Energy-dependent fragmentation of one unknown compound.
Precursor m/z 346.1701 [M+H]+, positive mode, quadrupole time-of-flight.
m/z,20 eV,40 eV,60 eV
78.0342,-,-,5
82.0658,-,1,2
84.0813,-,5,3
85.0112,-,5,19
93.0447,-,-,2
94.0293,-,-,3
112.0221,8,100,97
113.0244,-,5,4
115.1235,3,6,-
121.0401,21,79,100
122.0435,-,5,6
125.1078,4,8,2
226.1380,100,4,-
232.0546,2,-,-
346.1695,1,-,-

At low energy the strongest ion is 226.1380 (C11H20N3S+), but at high energy 121.0401 (C6H5N2O+) outgrows it.
fragments	226.1380 C11H20N3S+; 121.0401 C6H5N2O+; 112.0221 C5H6NS+
formula	C17H23N5OS
smiles	Cc1ncsc1CN(C)CC1CCN(C(=O)Nc2cccnc2)C1
